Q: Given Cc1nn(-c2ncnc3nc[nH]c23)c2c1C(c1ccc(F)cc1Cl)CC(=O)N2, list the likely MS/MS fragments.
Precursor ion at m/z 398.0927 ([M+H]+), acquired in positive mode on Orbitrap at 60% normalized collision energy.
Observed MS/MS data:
108.043	111
119.035	213
134.040	120
135.054	967
136.062	463
137.046	108
155.006	103
162.041	112
175.072	143
183.001	127
202.078	376
216.100	127
221.028	128
242.079	637
279.080	132
320.107	999
